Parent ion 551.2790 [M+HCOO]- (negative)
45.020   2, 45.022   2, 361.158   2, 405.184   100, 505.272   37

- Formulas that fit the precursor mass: C27H42N2O5S (-1.3 ppm), C23H45ClF2O7 (-2.7 ppm), C23H43F4O5P (+4.7 ppm); 98 CHNOPSFCl formulas within 5 ppm
- Neutral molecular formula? C27H42N2O5S
- Ion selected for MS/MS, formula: C28H43N2O7S-
- Major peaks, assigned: 505.272 C27H41N2O5S-
- Chemotaxonomic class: Epothilones and analogues
- Functional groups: lactam; ketone; alcohol; thiazole; epoxide
- Molecular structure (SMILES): c1sc(C)nc1C=C(C)C1CC2OC2(C)CCCC(C)C(O)C(C)C(=O)C(C)(C)C(O)CC(=O)N1
- Give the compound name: Ixabepilone
- Instrument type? Orbitrap ID-X
- Which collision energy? 15% (normalized)
